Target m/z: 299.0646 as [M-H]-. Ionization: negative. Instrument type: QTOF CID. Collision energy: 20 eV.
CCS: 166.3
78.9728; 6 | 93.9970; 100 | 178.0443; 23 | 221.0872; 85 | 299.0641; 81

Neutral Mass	300.0715
Candidate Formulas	C11H13F5N2S (-0.3 ppm), C19H12N2S (-0.8 ppm), C11H16N4O2S2 (+1.4 ppm), C16H10F2N2O2 (+2.8 ppm), C9H13N6O4P (-5.7 ppm); 54 CHNOPSFCl formulas within 10 ppm
Formula	C11H16N4O2S2
Groups	sulfonamide, thiophene, pyrimidine
Smiles	Cc1nc(NCCNS(C)(=O)=O)c2c(C)csc2n1
